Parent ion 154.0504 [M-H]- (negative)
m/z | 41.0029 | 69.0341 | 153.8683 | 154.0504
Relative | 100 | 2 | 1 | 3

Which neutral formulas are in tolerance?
C5H11F2NS (-2.3 ppm), C7H9NO3 (-3.7 ppm)
Predicted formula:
C7H9NO3
Canonical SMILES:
CC(C)c1cc(C(=O)O)on1
Instrument:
Orbitrap ID-X
CE:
15% (normalized)
